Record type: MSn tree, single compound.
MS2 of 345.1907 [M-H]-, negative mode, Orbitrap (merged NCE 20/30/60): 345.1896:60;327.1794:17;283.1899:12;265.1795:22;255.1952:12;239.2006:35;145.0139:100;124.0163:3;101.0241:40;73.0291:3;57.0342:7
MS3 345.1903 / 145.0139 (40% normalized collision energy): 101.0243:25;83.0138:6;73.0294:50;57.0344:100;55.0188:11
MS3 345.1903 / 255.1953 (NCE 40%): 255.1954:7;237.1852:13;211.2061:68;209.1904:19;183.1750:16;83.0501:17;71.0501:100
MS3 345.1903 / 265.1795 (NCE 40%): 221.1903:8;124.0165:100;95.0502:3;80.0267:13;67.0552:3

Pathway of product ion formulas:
C17H29O7-, minus C12H24O2 gives C5H5O5-
C17H29O7-, minus C2H2O4 gives C15H27O3-
C17H29O7-, minus CH4O4 gives C16H25O3-
1. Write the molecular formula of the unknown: C17H30O7
2. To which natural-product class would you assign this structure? Fatty acids > Fatty Acids and Conjugates
3. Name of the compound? (3S,4S)-3-hydroxytetradecane-1,3,4-tricarboxylic acid
4. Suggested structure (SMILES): CCCCCCCCCCC(C(=O)O)C(O)(CCC(=O)O)C(=O)O
5. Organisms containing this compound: Artemisia granatensis
